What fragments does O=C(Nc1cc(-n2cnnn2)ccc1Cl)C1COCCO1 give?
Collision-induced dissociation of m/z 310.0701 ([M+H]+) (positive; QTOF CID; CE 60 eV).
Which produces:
87.0441 / 20 = C4H7O2+
103.0291 / 16
105.0452 / 23
123.9956 / 19 = C6H3ClN+
133.0640 / 100
139.0062 / 51
166.0178 / 32
